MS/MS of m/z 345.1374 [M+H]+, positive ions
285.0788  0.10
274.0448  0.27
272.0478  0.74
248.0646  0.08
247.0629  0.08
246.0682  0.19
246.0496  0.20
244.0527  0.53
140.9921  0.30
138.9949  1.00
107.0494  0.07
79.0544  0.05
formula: C19H21ClN2O2
rdbe: 10
smiles: Cc1ccc(NC(=O)c2ccccc2Cl)cc1C(=O)N(C)C(C)C
instrument: Bruker timsTOF Pro 2
collision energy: 40 eV
ccs: 185.8
